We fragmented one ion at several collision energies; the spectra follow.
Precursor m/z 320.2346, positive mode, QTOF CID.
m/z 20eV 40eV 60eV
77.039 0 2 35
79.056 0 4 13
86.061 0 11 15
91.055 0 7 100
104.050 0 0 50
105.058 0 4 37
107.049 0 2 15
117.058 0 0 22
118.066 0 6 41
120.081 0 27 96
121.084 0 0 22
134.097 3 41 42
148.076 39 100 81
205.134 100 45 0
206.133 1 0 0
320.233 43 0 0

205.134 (C12H17N2O+) rules the low-energy spectrum, and 91.055 (C7H7+) rules the high-energy one.
ADDUCT	[M+H]+
FORMULA	C18H29N3O2
SMILES	CC1CN(CCN(C)C(=O)c2ccccc2N(C)C)CC(C)O1
